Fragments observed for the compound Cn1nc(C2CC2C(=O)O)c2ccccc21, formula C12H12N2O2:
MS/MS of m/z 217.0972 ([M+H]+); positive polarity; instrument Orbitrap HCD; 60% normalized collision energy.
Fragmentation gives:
+++ above 30% of base peak: m/z 143.0730 [C10H9N+]	144.0808 [C10H10N+]	155.0604 [C10H7N2+]	156.0681 [C10H8N2+]
++ 5-30%: m/z 103.0541	115.0542	117.0698	128.0620	129.0573 [C9H7N+]	130.0651 [C9H8N+]	131.0604 [C8H7N2+]	132.0682 [C8H8N2+]	145.0647	154.0651 [C11H8N+]	169.0762 [C11H9N2+]	171.0919 [C11H11N2+]
